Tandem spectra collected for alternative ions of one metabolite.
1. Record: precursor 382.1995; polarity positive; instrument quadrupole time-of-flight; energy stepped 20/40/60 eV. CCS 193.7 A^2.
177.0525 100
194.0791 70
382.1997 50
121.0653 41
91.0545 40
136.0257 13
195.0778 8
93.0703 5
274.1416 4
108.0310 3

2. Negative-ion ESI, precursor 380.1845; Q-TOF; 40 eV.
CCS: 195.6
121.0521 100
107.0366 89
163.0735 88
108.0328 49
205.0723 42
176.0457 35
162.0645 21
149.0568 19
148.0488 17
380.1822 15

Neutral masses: 381.1922 from 382.1995 as [M+H]+; 381.1918 from 380.1845 as [M-H]-.
formula: C19H23N7O2
fragments: from the [M+H]+ precursor, 194.0791 C6H8N7O+; 177.0525 C6H5N6O+; 121.0653 C8H9O+; 93.0703 C7H9+; 91.0545 C7H7+
smiles: COc1ccccc1C1(CNC(=O)c2nc(C)n(-c3nnc[nH]3)n2)CCCC1
name: N-{[1-(2-methoxyphenyl)cyclopentyl]methyl}-5-methyl-1-(4H-1,2,4-triazol-3-yl)-1H-1,2,4-triazole-3-carboxamide
